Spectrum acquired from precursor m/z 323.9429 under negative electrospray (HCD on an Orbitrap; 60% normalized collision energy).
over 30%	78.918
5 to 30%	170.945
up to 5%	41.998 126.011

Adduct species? [M-H]-
What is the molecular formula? C13H9BrClNO2
Top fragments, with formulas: 170.945 C6H4BrO-; 126.011 C6H5ClN-; 78.918 Br-
What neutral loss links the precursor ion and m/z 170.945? C7H4ClNO
Which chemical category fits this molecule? Benzenoids > Benzene and substituted derivatives > Anilides
Give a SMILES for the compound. O=C(Nc1ccc(Cl)cc1)c1cc(Br)ccc1O
Annotated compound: 5-Bromo-4'-chlorosalicylanilide
